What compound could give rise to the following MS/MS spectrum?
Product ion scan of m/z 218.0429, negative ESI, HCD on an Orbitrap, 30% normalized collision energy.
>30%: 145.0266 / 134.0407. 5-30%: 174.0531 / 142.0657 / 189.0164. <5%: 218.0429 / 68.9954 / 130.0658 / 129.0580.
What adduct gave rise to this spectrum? [M-H]-. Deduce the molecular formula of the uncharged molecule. C9H8F3NO2. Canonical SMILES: O=C(O)CNc1ccccc1C(F)(F)F.
